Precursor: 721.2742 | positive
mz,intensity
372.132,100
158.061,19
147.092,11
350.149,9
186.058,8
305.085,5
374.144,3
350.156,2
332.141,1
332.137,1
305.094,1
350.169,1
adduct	[2M+Na]+
neutral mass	349.1426
formula	C20H19N3O3
fragments	372.132 C20H19N3NaO3+; 158.061 C10H8NO+; 147.092 C9H11N2+
name	N-[3-(ethylcarbamoyl)phenyl]-6-methoxyquinoline-2-carboxamide
smiles	CCNC(=O)c1cccc(NC(=O)c2ccc3cc(OC)ccc3n2)c1
instrument	Bruker timsTOF Pro 2
collision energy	60 eV
ccs	271.9
